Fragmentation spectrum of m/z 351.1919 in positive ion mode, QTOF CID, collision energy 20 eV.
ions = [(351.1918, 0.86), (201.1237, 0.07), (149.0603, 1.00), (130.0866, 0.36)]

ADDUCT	[M+H]+
FORMULA	C18H26N2O5
SMILES	N1(CC(=O)N(CC)Cc2ccc3c(c2)OCCO3)CC(O)CC1CO
